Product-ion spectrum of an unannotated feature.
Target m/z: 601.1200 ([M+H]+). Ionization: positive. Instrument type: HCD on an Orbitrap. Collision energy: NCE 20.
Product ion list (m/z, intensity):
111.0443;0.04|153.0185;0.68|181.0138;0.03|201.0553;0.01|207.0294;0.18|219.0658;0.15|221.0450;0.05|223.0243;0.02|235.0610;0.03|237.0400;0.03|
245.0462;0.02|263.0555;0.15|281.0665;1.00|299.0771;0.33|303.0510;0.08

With [M+H]+ as the ion type, we get M = 601.1200 - 1.0073 = 600.1127.
Accurate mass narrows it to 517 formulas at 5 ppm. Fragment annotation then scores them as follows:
C25H25FO16 +0.1 ppm, 100%
C29H20N4O11 -0.2 ppm, 100%
C28H24O15 +2.0 ppm, 99%
Fragment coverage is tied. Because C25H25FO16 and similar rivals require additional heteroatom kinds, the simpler C28H24O15 is chosen (+2.0 ppm; RDBE 17).
The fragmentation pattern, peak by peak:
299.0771 C13H15O8+, loss of C15H10O7
281.0665 C13H13O7+, loss of C15H12O8
219.0658 C12H11O4+, loss of C16H14O11
207.0294 C10H7O5+, loss of C18H18O10
153.0185 C7H5O4+, loss of C21H20O11; flavonoid A-ring RDA ion (1,3A+)
Substructures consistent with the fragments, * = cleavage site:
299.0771 *C1OC(C)C(O)C(O)C1OC(=O)c1cc(O)c(O)c(O)c1
153.0185 *C(=O)c1cc(O)c(O)c(O)c1
The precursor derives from 2''-O-Galloylquercitrin (C28H24O15), SMILES CC1OC(Oc2c(-c3ccc(O)c(O)c3)oc3cc(O)cc(O)c3c2=O)C(OC(=O)c2cc(O)c(O)c(O)c2)C(O)C1O.
Which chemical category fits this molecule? Flavonoid glycosides
Biological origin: Persicaria lapathifolia, Persicaria thunbergii and others
